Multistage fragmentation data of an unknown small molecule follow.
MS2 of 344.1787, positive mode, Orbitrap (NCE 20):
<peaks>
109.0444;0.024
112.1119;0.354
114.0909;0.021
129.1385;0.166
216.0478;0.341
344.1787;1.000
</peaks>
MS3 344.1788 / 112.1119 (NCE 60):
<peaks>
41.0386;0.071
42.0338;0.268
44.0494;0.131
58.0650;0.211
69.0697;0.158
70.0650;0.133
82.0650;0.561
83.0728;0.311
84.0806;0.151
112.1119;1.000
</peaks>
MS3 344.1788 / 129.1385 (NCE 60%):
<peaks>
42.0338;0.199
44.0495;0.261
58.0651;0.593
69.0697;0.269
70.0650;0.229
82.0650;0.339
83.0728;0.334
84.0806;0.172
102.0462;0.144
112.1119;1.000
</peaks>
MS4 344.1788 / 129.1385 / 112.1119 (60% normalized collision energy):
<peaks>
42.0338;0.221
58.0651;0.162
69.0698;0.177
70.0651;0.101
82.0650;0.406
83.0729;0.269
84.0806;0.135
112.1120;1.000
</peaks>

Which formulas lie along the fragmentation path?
C19H26N3OS+, minus C12H12N2OS gives C7H14N+
C19H26N3OS+, minus C12H9NOS gives C7H17N2+, minus H3N gives C7H14N+
Adduct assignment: [M+H]+. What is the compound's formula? C19H25N3OS. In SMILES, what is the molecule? Cc1ccc(-c2nc(CC(=O)NCC3CCN(C)CC3)cs2)cc1.
